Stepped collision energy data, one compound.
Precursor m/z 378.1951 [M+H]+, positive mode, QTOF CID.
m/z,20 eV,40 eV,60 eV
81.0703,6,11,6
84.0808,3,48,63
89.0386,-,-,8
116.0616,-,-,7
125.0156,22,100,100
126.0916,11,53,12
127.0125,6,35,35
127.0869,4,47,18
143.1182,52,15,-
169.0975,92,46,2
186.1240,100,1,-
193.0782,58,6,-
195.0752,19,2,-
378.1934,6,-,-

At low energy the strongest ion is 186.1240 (C8H16N3O2+), but at high energy 125.0156 (C7H6Cl+) outgrows it.
FRAGMENTS	193.0782 C12H14Cl+; 186.1240 C8H16N3O2+; 169.0975 C8H13N2O2+; 143.1182 C7H15N2O+; 127.0869 C6H11N2O+; 126.0916 C7H12NO+; 125.0156 C7H6Cl+; 84.0808 C5H10N+
FORMULA	C20H28ClN3O2
NAME	3-(1-acetylpiperidin-4-yl)-1-[(3-chlorophenyl)(cyclopentyl)methyl]urea
SMILES	CC(=O)N1CCC(NC(=O)NC(c2cccc(Cl)c2)C2CCCC2)CC1
